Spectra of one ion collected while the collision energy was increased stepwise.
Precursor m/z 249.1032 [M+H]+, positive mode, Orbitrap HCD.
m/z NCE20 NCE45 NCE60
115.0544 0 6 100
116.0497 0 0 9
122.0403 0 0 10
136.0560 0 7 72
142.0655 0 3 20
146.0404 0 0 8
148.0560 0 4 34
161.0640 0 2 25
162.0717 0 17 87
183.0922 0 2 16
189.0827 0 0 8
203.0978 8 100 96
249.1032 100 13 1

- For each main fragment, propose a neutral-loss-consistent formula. 203.0978 C12H12FN2+, 183.0922 C12H11N2+
- Molecular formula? C13H13FN2O2
- What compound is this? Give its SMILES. Cc1nn(-c2ccccc2F)c(C)c1CC(=O)O
